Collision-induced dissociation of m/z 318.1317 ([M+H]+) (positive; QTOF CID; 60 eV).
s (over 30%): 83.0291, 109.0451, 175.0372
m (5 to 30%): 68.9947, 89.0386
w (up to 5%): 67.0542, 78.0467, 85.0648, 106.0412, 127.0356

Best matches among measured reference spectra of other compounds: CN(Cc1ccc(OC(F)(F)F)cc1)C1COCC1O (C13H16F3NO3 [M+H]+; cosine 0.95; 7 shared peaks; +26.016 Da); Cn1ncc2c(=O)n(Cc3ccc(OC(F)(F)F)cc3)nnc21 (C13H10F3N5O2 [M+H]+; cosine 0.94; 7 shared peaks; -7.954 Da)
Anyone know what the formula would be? C15H18F3NO3
Predicted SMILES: CN(Cc1cccc(OC(F)(F)F)c1)C(=O)C1CCCOC1
